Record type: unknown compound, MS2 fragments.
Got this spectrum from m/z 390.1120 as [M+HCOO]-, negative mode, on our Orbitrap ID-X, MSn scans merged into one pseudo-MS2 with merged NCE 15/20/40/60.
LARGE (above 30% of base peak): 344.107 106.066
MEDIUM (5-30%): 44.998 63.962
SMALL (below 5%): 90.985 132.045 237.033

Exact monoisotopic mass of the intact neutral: 345.1147
For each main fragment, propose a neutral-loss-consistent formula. 344.107 C17H18N3O3S-, 106.066 C7H8N-, 63.962 O2S-
Formula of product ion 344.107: C17H18N3O3S-
What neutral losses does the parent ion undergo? CH2O2 (formic acid from the adduct) to 344.107
So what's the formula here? C17H19N3O3S
What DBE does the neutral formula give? 10
functional_groups: amide, aniline nitrogen, sulfonamide, benzene ring, pyridine
Structure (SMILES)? Cc1ccc(CC(=O)Nc2cccc(N3CCCS3(=O)=O)c2)cn1
